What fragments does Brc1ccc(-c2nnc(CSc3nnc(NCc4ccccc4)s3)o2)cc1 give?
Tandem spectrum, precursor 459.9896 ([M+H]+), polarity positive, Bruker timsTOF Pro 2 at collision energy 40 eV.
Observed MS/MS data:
91.054/1.00 | 182.945/0.38 | 180.966/0.19 | 102.046/0.15 | 192.060/0.14 | 268.936/0.07 | 223.026/0.06
